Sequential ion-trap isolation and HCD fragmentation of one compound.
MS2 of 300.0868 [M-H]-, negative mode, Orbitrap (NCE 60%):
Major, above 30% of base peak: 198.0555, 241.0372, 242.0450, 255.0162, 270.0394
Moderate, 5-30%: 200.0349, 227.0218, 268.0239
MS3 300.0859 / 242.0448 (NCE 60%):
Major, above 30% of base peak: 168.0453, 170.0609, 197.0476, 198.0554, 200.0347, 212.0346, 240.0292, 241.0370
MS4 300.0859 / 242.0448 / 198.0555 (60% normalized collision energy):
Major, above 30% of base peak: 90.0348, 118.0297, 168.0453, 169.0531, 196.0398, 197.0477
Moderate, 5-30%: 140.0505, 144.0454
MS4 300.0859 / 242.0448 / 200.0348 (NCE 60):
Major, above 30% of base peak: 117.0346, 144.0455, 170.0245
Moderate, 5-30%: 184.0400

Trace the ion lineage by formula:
C16H14NO5-, minus C3H6O gives C13H8NO4-, minus CO2 gives C12H8NO2-
C16H14NO5-, minus C3H6O gives C13H8NO4-, minus C2H2O gives C11H6NO3-
formula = C16H15NO5
np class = Alkaloids; Anthranilic acid alkaloids
smiles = COc1cc2c(c(O)c1OC)c(=O)c1cccc(O)c1n2C
name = 1,5-dihydroxy-2,3-dimethoxy-10-methyl-9-acridone
